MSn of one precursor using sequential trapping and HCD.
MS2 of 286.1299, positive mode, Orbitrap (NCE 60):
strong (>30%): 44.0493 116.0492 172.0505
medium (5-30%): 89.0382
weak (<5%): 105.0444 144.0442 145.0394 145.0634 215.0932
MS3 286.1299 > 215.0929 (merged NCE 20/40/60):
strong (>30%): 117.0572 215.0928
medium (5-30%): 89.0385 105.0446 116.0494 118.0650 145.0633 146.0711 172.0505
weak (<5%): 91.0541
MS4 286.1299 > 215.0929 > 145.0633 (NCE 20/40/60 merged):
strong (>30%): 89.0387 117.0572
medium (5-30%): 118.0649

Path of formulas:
C14H16N5O2+ -(C3H5NO)-> C11H11N4O+ -(C3H4NO)-> C8H7N3+
{"adduct": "[M+H]+", "formula": "C14H15N5O2", "smiles": "O=C1CN(C(=O)c2cn[nH]c2-c2ccncc2)CCCN1"}
